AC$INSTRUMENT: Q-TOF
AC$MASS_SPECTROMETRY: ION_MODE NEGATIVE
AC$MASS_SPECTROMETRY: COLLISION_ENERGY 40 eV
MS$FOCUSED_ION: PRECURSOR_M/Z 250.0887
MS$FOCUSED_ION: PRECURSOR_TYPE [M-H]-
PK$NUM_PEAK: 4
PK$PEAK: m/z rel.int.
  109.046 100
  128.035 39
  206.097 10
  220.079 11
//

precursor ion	C13H13FNO3-
fragments	220.079 C12H11FNO2-; 206.097 C12H13FNO-; 128.035 C5H6NO3-; 109.046 C7H6F-
neutral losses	CH2O (formaldehyde) to 220.079; CO2 (carbon dioxide) to 206.097
formula	C13H14FNO3
rdbe	7
groups	carboxylic acid; lactam; benzene ring; aryl fluoride
smiles	O=C(O)C1CC(=O)N(CCc2ccc(F)cc2)C1
